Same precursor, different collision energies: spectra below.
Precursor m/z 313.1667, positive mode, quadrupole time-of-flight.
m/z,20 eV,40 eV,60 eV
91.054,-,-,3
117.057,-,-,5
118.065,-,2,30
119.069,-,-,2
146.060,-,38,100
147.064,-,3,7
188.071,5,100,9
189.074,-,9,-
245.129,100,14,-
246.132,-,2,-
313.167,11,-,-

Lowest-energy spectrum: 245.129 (C14H17N2O2+) on top. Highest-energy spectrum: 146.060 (C9H8NO+) on top.
- Fragmented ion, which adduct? [M+H]+
- Assigned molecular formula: C17H20N4O2
- In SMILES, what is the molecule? CC(=O)N1CCc2cc(C(=O)NCCCn3ccnc3)ccc21
- Identified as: 1-acetyl-N-[3-(1H-imidazol-1-yl)propyl]-2,3-dihydro-1H-indole-5-carboxamide
